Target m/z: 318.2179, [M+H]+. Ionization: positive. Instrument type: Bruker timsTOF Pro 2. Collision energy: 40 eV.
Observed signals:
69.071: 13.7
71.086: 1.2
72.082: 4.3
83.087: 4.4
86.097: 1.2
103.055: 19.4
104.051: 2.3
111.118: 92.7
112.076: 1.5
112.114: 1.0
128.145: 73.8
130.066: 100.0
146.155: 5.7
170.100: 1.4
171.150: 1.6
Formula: C18H27N3O2
Smiles: CC(NC(=O)NCC(C)(C)C(O)C(C)C)c1cccc(C#N)c1
